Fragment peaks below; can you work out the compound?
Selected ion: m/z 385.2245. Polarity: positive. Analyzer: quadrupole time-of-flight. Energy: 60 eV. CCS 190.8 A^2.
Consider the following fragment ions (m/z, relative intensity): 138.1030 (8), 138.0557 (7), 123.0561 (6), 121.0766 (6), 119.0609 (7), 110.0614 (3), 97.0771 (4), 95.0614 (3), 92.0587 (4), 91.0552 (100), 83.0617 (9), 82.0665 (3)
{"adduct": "[M+H]+", "formula": "C21H28N4O3", "smiles": "CCN1C(=O)CC(C(=O)N(CCOC)Cc2ccccc2)C1c1nccn1C"}
